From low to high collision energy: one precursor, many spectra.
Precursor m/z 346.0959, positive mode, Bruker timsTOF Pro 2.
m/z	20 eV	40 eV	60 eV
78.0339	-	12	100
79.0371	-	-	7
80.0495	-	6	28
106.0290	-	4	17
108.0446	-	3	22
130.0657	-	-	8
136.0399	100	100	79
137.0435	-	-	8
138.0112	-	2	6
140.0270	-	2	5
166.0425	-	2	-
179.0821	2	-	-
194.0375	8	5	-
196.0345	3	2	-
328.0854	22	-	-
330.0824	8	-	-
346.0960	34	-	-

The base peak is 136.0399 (C7H6NO2+) when the collision energy is low and 78.0339 (C5H4N+) when it is high.
Determine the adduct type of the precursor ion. [M+H]+. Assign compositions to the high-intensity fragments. 328.0854 C17H15ClN3O2+, 136.0399 C7H6NO2+, 108.0446 C6H6NO+, 106.0290 C6H4NO+, 80.0495 C5H6N+, 78.0339 C5H4N+. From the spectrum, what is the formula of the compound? C17H16ClN3O3. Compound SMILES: COc1ncccc1C(=O)NC1CCN(c2ccccc2Cl)C1=O.
